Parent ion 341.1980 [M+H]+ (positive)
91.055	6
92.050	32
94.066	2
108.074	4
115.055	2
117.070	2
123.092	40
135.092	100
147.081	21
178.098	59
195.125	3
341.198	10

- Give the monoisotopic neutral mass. 340.1899
- What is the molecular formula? C19H24N4O2
- Determine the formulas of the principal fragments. 178.098 C9H12N3O+; 147.081 C10H11O+; 135.092 C8H11N2+; 123.092 C7H11N2+; 92.050 C6H6N+
- What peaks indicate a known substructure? 91.055 = benzyl/tropylium
- Rings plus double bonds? 10
- Structural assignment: COc1cccc2c1CCC2NC(=O)NCc1cccnc1N(C)C
- What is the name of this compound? 1-{[2-(dimethylamino)pyridin-3-yl]methyl}-3-(4-methoxy-2,3-dihydro-1H-inden-1-yl)urea
- Instrument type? Bruker timsTOF Pro 2
- Energy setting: stepped 20/40/60 eV
- CCS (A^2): 186.6
